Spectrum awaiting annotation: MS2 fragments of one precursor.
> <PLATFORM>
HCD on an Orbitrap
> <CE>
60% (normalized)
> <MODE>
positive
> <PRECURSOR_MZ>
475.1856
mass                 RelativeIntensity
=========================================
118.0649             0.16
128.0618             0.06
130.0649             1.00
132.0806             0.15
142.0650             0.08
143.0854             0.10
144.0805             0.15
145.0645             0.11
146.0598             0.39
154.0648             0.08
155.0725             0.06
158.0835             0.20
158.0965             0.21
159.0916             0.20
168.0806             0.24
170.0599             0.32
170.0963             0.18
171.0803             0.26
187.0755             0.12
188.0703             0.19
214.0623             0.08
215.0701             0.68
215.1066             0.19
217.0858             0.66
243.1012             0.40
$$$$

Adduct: [M+H]+
Formula: C27H26N2O6
Name: EiM07-17202
Smiles: Cc1cc(OC(C)C(=O)NC(Cc2c[nH]c3ccccc23)C(=O)O)c2c3c(c(=O)oc2c1)CCC3
